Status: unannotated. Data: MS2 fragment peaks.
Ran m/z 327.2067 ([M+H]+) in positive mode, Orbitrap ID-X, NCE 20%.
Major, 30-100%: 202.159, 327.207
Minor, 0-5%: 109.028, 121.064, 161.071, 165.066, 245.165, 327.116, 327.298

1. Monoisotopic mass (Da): 326.1994
2. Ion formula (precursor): C20H27N2O2+
3. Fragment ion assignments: 202.159 C14H20N+; 109.028 C6H5O2+
4. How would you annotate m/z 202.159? C14H20N+
5. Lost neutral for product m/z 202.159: C6H7NO2
6. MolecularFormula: C20H26N2O2
7. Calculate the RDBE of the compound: 9
8. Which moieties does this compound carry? amide; benzene ring; furan
9. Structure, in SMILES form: CCCCCCc1ccc(C(C)=NNC(=O)c2ccoc2C)cc1
10. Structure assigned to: N'-[1-(4-hexylphenyl)ethylidene]-2-methyl-3-furohydrazide
